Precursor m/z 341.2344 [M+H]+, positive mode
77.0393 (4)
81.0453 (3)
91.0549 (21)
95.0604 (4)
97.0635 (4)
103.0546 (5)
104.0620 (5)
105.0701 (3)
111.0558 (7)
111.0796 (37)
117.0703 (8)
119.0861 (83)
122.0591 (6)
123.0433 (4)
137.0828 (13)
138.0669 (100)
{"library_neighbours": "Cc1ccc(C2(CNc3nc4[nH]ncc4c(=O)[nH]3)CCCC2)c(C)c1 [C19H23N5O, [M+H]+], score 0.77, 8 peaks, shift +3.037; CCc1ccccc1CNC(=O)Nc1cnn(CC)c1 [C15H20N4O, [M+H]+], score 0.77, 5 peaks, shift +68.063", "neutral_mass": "340.2263", "formula": "C20H28N4O", "diagnostic_ions": "77.0393 = phenyl", "groups": "amide, benzene ring, pyrazole", "smiles": "Cc1ccc(C2(CNC(=O)c3c(C)nn(C)c3N)CCCC2)c(C)c1", "instrument": "Bruker timsTOF Pro 2", "collision_energy": "60 eV", "ccs": "186.9"}
